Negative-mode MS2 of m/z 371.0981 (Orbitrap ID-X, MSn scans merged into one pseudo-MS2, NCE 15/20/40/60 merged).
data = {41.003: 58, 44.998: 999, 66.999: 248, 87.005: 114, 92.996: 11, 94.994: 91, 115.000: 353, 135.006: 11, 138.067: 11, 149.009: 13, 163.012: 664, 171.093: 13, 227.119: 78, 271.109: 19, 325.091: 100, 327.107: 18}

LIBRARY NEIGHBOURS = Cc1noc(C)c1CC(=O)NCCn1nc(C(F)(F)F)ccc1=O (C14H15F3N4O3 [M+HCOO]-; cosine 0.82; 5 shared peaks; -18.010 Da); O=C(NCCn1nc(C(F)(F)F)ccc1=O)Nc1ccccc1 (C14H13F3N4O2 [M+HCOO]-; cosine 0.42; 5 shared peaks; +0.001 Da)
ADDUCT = [M+HCOO]-
FORMULA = C14H13F3N4O2
SMILES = O=C(Cc1cccnc1)NCCn1nc(C(F)(F)F)ccc1=O
